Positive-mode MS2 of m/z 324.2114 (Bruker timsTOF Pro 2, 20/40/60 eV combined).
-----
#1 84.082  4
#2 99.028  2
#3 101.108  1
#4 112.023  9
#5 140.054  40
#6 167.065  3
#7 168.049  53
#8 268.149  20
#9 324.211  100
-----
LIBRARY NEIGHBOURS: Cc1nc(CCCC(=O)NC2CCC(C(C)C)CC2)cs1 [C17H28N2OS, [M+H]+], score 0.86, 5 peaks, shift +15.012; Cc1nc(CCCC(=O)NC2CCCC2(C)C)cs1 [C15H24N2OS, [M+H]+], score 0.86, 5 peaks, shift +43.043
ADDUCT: [M+H]+
FORMULA: C17H29N3OS
NEUTRAL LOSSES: C4H8 (butene) to 268.149
SMILES: Cc1nc(CCCC(=O)NC2CCN(C(C)(C)C)CC2)cs1
